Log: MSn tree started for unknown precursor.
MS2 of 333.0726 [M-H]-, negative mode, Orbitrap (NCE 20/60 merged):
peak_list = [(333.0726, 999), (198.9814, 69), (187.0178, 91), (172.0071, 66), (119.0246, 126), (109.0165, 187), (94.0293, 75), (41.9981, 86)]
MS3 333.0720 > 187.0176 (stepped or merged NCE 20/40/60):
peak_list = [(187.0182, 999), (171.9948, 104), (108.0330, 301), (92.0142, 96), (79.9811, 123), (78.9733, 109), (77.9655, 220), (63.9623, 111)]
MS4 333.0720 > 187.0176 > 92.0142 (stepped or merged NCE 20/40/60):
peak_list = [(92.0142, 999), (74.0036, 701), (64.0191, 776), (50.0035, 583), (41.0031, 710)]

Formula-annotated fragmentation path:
C13H15F2N2O4S- -(C7H8F2O)-> C6H7N2O3S- -(CH5NO2S)-> C5H2NO-
1. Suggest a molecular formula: C13H16F2N2O4S
2. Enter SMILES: COc1ccc(S(=O)(=O)NC(=O)C2CCC(F)(F)CC2)cn1
